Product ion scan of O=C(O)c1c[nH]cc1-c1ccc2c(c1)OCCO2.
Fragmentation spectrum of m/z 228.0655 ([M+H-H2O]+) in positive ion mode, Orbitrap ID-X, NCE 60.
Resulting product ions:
144.0440/1.00 <C9H6NO+>
128.0491/0.85 <C9H6N+>
116.0491/0.83
172.0391/0.56 <C10H6NO2+>
89.0382/0.51 <C7H5+>
156.0439/0.35 <C10H6NO+>
134.0596/0.22
115.0539/0.18
